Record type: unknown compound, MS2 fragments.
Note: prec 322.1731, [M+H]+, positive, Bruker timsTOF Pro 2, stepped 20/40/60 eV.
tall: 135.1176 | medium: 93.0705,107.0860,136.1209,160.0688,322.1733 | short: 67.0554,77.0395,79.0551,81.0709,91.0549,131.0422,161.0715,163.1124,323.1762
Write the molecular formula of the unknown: C17H21F2N3O
Predicted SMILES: O=C(NCc1nccc(C(F)F)n1)C1C2CC3CC(C2)CC1C3
